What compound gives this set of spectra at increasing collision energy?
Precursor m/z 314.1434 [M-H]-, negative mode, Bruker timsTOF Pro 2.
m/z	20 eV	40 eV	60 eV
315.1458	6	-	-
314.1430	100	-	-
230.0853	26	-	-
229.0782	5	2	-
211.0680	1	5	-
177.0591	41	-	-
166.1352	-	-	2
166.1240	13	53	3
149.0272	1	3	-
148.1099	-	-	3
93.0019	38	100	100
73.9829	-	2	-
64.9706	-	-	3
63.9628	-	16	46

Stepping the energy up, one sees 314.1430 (C15H24NO4S-) lose its lead to 93.0019 (C2H5O2S-).
Fragment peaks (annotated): 230.0853 C10H16NO3S-, 177.0591 C7H13O3S-, 166.1240 C10H16NO-, 93.0019 C2H5O2S-, 63.9628 O2S-. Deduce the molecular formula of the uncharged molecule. C15H25NO4S. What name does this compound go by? N-({[1,1'-bi(cyclopropane)]-1-yl}methyl)-2-(oxane-4-sulfonyl)propanamide. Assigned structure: C(NC(=O)C(C)S(=O)(=O)C1CCOCC1)C1(C2CC2)CC1.
